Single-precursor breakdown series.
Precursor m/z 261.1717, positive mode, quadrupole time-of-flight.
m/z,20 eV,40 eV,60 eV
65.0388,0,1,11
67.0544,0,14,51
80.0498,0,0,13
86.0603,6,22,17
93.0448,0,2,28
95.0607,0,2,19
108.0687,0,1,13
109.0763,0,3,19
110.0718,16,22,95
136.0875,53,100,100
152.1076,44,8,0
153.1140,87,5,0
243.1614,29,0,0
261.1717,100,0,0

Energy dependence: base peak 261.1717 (C14H21N4O+) at low CE -> 136.0875 (C7H10N3+) at high CE.
What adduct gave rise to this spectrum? [M+H]+. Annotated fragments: 243.1614 C14H19N4+, 153.1140 C7H13N4+, 152.1076 C9H14NO+, 136.0875 C7H10N3+, 110.0718 C5H8N3+, 109.0763 C6H9N2+, 108.0687 C6H8N2+, 95.0607 C5H7N2+. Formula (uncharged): C14H20N4O. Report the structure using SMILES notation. Cc1ccc(NCCNC(=O)CC2C=CCC2)nn1. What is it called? 2-(cyclopent-2-en-1-yl)-N-{2-[(6-methylpyridazin-3-yl)amino]ethyl}acetamide.
